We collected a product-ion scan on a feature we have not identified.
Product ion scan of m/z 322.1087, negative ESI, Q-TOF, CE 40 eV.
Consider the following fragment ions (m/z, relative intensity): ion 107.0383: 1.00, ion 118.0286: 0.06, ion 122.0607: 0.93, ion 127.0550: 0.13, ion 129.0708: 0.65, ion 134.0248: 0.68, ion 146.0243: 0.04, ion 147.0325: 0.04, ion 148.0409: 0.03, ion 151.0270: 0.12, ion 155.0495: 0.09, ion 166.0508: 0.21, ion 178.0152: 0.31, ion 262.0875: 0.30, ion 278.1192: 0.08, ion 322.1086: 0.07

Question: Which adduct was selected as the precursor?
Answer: [M-H]-
Question: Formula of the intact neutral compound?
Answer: C19H17NO4
Question: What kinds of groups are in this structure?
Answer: carboxylic acid; amide; methoxy; benzene ring
Question: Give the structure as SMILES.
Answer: c1(NC(=O)C2C3Cc4ccccc4C32)ccc(C(=O)O)c(OC)c1
Question: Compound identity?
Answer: 4-{1H,1aH,6H,6aH-cyclopropa[a]indene-1-amido}-2-methoxybenzoic acid
